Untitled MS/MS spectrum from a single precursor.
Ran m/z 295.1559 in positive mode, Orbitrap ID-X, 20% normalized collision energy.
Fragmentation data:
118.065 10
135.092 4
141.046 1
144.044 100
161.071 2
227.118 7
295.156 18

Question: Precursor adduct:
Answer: [M+H]+
Question: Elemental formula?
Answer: C17H18N4O
Question: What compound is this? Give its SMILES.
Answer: O=C(NC1CC(Cn2cccn2)C1)c1cc2ccccn2c1
